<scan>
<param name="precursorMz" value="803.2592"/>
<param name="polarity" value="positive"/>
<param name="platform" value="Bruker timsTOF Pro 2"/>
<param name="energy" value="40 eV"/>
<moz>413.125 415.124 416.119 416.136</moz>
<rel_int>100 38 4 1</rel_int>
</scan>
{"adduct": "[2M+Na]+", "neutral_mass": "390.1346", "formula": "C20H23ClN2O4"}
